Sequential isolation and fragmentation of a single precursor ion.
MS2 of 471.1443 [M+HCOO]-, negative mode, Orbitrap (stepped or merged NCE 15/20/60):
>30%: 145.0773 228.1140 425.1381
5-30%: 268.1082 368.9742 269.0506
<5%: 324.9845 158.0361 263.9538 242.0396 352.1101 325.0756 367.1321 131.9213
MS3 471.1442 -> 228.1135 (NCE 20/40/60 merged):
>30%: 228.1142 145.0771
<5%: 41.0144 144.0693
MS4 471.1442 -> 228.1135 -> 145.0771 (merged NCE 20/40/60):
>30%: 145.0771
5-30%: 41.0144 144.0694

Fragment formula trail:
C23H24ClN4O5- -(C10H10ClNO4)-> C13H14N3O-
Question: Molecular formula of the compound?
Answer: C22H23ClN4O3
Question: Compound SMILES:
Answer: c1(Nc2cc(C)cc(C)c2)nc(C)cc(=O)n1CC(=O)Nc1ccc(OC)c(Cl)c1
